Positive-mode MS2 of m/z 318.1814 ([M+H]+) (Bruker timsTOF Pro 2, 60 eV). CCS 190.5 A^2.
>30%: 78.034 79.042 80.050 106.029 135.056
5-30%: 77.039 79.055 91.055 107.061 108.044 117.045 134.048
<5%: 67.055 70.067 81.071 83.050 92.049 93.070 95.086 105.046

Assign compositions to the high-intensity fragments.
135.056 C7H7N2O+; 106.029 C6H4NO+; 80.050 C5H6N+; 79.042 C5H5N+; 78.034 C5H4N+
Looking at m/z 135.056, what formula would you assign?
C7H7N2O+
Based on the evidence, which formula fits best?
C17H23N3O3
Structure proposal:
O=C(NCC(=O)N1CCCC1C1CCOCC1)c1cccnc1
